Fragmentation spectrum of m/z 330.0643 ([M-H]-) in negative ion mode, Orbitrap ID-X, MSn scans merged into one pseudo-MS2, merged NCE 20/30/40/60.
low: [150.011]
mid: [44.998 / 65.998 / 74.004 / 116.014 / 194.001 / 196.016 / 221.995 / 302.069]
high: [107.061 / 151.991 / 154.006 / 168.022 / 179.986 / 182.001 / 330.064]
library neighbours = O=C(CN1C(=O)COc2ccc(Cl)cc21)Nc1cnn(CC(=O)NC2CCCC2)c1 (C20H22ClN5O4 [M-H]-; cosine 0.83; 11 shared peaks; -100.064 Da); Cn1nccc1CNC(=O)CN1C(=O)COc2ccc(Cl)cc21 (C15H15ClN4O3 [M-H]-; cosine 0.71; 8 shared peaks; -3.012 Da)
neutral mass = 331.0724
candidate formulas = C8H18ClN5O5S (-0.4 ppm), C14H16ClF2N3S (-1.7 ppm), C16H14ClN3O3 (-2.4 ppm), C14H13ClF3N3O (+5.0 ppm); 38 CHNOPSFCl formulas within 5 ppm
formula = C16H14ClN3O3
fragments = 182.001 C8H5ClNO2-; 179.986 C8H3ClNO2-; 151.991 C7H3ClNO-
groups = amide; lactam; benzene ring; pyridine; aryl chloride
smiles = Cc1ccncc1NC(=O)CN1C(=O)COc2ccc(Cl)cc21
